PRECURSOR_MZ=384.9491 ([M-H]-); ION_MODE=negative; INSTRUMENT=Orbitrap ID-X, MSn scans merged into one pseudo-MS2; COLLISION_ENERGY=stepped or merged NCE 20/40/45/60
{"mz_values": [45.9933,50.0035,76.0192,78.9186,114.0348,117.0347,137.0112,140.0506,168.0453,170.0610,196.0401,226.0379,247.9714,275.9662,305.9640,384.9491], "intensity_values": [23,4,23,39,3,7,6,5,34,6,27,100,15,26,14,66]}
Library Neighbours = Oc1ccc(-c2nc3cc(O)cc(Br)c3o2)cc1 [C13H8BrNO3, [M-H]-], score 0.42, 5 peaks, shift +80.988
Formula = C13H11BrN2O5S
Diagnostic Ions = 78.9186 = bromide
Smiles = COc1ccc(S(=O)(=O)Nc2ccc(Br)cc2)cc1[N+](=O)[O-]
